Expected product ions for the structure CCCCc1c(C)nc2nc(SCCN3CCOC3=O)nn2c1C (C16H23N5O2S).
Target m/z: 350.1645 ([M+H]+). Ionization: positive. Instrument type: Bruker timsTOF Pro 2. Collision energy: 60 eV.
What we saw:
strong (>30%): 220.0786 162.0999 114.0554 [C5H8NO2+]
medium (5-30%): 205.1455 [C11H17N4+] 161.0824 [C8H9N4+] 148.0874 100.0395 [C4H6NO2+] 70.0656 [C4H8N+]
CCS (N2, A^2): 186.3
